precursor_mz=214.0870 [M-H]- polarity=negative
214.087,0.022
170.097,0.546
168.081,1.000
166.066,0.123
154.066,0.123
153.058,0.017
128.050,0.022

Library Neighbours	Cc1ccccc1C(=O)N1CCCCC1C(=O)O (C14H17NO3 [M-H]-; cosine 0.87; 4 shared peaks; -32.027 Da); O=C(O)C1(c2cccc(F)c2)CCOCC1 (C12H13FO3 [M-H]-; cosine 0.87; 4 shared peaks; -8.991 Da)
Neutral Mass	215.0946
Formula	C13H13NO2
Neutral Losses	CO2 (carbon dioxide) to 170.097, CH2O2 (formic acid (or H2O + CO)) to 168.081
Rdbe	8
Smiles	CC1(C)CC1(C(=O)O)c1cccc(C#N)c1
Instrument	Orbitrap ID-X, MSn scans merged into one pseudo-MS2
Collision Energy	merged NCE 15/20/40/60
